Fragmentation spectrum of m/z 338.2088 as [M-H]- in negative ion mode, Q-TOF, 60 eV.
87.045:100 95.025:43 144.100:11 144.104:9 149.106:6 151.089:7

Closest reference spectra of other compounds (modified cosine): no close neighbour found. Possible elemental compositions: C17H29N3O4 (+0.8 ppm), C12H30ClN7O2 (+3.3 ppm), C17H30ClN5 (-8.5 ppm); 24 CHNOPSFCl formulas within 10 ppm. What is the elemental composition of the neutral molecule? C17H29N3O4. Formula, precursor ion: C17H28N3O4-. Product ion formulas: 144.104 C7H14NO2-; 95.025 C4H3N2O-; 87.045 C4H7O2-. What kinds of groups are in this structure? carboxylic acid; amide. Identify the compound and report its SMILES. O=C(CCCc1nc(C(C)(C)C)no1)NC(C)(C)C(C)(C)C(=O)O.
